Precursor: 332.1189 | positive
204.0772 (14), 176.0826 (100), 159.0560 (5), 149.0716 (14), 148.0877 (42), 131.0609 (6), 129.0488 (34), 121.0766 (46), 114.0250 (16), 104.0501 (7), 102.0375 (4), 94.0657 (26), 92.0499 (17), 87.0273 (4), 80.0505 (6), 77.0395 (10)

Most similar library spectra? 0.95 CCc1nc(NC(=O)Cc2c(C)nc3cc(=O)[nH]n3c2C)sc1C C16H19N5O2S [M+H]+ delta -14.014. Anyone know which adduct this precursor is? [M+H]+. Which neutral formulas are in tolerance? C12H16ClF2N7 (-2.3 ppm), C15H17N5O2S (+4.0 ppm), C10H23FN3O4PS (-4.4 ppm), C20H17N3S (-8.1 ppm), C8H20ClFN7O2P (+8.3 ppm); 59 CHNOPSFCl formulas within 10 ppm. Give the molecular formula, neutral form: C15H17N5O2S. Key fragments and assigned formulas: 176.0826 C9H10N3O+, 148.0877 C8H10N3+, 129.0488 C5H9N2S+. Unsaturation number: 10. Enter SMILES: c1(=O)cc2nc(C)c(CC(=O)Nc3nc(CC)cs3)c(C)n2[nH]1. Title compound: 2-{5,7-dimethyl-2-oxo-1H,2H-pyrazolo[1,5-a]pyrimidin-6-yl}-N-(4-ethyl-1,3-thiazol-2-yl)acetamide. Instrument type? Bruker timsTOF Pro 2. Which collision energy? 60 eV.
